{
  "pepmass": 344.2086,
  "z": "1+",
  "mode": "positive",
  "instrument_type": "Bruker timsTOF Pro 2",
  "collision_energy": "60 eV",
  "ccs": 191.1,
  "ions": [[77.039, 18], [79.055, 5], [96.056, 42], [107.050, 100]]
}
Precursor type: [M+H]+
Monoisotopic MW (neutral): 343.2008
Fragment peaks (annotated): 107.050 C7H7O+; 96.056 C4H6N3+; 77.039 C6H5+
Which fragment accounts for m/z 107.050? C7H7O+
Loss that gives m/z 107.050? C11H19N5O
So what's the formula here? C18H25N5O2
Proposed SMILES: c1(OC2CCCCC2)ccc(CNC(=O)NC(C)c2nc[nH]n2)cc1
